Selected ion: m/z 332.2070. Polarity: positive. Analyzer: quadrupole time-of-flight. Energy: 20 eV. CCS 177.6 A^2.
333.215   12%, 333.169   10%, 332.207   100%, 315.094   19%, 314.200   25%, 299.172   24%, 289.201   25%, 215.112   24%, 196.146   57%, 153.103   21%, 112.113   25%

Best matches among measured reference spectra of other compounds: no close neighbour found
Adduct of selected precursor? [M+H]+
Elemental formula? C17H25N5O2
Which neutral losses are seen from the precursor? CHNO (isocyanic acid) to 289.201
What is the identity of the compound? 2-(1-{[3-(1,5-dimethyl-1H-pyrazol-4-yl)-1,2-oxazol-5-yl]methyl}azepan-4-yl)acetamide
SMILES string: Cc1c(-c2cc(CN3CCCC(CC(N)=O)CC3)on2)cnn1C
